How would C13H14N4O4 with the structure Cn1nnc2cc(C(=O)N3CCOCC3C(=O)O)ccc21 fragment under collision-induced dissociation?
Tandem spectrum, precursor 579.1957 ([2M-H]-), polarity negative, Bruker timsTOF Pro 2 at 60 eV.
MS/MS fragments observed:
104.050;4
132.058;62
133.053;4
176.046;100
176.052;17
Ion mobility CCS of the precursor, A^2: 223.2
